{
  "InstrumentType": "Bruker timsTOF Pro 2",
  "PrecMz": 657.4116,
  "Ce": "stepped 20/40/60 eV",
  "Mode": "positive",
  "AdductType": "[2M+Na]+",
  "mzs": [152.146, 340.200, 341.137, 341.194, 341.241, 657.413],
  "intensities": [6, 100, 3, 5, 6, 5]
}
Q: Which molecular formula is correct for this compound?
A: C18H27N3O2
Q: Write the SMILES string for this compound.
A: CCNc1cc(C(=O)N2CCCC2C2CCCCC2O)ccn1
Q: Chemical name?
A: 2-{1-[2-(ethylamino)pyridine-4-carbonyl]pyrrolidin-2-yl}cyclohexan-1-ol
